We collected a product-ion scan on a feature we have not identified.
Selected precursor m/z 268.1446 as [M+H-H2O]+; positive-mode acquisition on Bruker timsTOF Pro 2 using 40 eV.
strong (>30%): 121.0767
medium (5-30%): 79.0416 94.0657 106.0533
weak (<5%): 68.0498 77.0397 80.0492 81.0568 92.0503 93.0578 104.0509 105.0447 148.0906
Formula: C16H19N3O2
Groups: lactam; secondary amine; pyridine; furan
Smiles: Cc1ccc(CNC2CCCN(c3cccnc3)C2=O)o1
